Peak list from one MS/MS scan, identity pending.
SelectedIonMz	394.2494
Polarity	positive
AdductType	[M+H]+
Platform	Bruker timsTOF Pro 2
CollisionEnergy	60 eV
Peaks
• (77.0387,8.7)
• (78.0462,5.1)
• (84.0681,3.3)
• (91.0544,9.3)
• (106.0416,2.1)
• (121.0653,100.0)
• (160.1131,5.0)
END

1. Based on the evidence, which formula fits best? C24H31N3O2
2. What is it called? 2-{4-[(4-methoxyphenyl)methyl]piperazin-1-yl}-2-phenyl-1-(pyrrolidin-1-yl)ethan-1-one
3. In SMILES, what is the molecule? COc1ccc(CN2CCN(C(C(=O)N3CCCC3)c3ccccc3)CC2)cc1
